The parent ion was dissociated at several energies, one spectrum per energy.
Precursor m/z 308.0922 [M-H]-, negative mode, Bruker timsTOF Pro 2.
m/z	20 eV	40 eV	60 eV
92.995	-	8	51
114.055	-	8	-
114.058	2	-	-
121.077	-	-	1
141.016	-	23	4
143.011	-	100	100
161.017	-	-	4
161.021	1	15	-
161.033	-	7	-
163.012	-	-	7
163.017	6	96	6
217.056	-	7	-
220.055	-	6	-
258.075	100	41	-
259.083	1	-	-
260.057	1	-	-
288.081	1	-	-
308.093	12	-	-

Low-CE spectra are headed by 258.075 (C12H11F3NO2-); high-CE spectra are headed by 143.011 (C7H2F3-).
FORMULA	C13H15F4NO3
SMILES	CCC(CO)(CO)NC(=O)c1cc(C(F)(F)F)ccc1F
